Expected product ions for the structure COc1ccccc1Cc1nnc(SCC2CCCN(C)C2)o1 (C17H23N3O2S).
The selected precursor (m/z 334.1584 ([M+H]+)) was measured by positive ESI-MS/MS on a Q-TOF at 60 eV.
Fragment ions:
strong (>30%): 112.113 [C7H14N+] 144.084 [C7H14NS+] 110.097 [C7H12N+]
medium (5-30%): 97.089 [C6H11N+] 84.082 [C5H10N+] 96.081 [C6H10N+] 98.097 [C6H12N+] 82.066 [C5H8N+] 70.066 [C4H8N+] 79.055 [C6H7+]
weak (<5%): 187.091 77.039 [C6H5+]
CCS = 181.4
